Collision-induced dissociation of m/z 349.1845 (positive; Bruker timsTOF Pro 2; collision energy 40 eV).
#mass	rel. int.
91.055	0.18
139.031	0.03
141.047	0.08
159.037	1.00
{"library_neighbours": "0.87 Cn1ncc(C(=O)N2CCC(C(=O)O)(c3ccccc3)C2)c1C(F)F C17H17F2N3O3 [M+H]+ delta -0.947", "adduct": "[M+H]+", "candidate_formulas": "C17H27ClF2N2O (-2.2 ppm), C18H22F2N4O (+3.0 ppm), C13H22F6N4 (+6.8 ppm); 42 CHNOPSFCl formulas within 10 ppm", "formula": "C18H22F2N4O", "fragments": "159.037 C6H5F2N2O+, 141.047 C6H6FN2O+", "rdbe": "9", "smiles": "n1cc(C(=O)N2CCN(Cc3ccccc3)CC2C)c(C(F)F)n1C"}
